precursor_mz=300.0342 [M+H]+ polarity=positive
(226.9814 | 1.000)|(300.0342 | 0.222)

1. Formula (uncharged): C11H14BrN3O2
2. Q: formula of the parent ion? C11H15BrN3O2+
3. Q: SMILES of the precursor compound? CN(C)c1ncc(Br)cc1C(=O)N1CC(O)C1
4. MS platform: Orbitrap ID-X
5. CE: NCE 20
